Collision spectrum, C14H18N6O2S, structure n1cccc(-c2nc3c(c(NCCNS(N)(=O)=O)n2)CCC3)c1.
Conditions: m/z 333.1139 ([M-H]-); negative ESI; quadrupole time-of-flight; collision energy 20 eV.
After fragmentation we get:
77.9657;0.744
91.9806;0.236
211.0977;0.042
225.1121;0.034
252.1261;0.257
254.1429;0.556
316.0887;1.000
333.1137;0.274
